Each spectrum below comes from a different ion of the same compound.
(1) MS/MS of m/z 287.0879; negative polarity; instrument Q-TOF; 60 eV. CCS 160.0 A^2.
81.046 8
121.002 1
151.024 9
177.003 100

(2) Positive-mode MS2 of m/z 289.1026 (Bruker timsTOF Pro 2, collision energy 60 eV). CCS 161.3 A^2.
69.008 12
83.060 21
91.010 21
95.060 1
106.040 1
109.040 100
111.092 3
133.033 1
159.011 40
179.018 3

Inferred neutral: 288.0952 from 287.0879 as [M-H]-; 288.0953 from 289.1026 as [M+H]+
Formula	C10H11F3N6O
Fragments	from the [M-H]- precursor, 177.003 C4F3N4O-; 151.024 C3H2F3N4-; 81.046 C4H5N2-
Smiles	CCn1nc(C)cc1C(=O)Nc1nnc(C(F)(F)F)[nH]1
